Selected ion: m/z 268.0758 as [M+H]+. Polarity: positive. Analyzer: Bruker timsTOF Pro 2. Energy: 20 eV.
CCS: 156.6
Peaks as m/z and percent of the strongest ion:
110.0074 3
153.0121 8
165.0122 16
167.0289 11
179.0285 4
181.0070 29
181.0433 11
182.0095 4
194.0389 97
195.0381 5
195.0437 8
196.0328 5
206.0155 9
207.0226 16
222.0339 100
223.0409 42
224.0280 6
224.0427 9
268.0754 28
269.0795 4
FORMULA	C11H13N3O3S
NAME	N-ethoxy-3,5-dimethyl-4-oxo-3H,4H-thieno[2,3-d]pyrimidine-6-carboxamide
SMILES	CCONC(=O)c1sc2ncn(C)c(=O)c2c1C
